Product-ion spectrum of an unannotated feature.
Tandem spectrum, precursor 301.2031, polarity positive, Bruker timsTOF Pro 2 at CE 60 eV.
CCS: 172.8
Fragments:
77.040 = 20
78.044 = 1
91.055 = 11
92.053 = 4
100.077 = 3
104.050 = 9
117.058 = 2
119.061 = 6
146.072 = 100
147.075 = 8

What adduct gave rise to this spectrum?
[M+H]+
neutral_monoisotopic_mass:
300.1950
Which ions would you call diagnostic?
77.040 = phenyl
Anyone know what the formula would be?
C17H24N4O
Which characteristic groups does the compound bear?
secondary amine; benzene ring
Translate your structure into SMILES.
CC(C)(C)OC1CC(NCc2nncn2-c2ccccc2)C1
